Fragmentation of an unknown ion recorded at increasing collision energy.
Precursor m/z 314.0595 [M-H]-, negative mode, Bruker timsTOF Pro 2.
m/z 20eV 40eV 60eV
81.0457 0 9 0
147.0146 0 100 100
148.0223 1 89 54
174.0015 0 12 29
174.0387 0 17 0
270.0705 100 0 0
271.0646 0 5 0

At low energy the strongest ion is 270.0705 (C14H12N3OS-), but at high energy 147.0146 (C8H5NS-) outgrows it.
1. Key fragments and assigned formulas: 270.0705 C14H12N3OS-; 174.0015 C9H4NOS-; 148.0223 C8H6NS-; 147.0146 C8H5NS-
2. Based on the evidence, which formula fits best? C15H13N3O3S
3. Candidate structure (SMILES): s1c(C(=O)O)cc2cc(NC(=O)c3cnn(C)c3C)ccc12
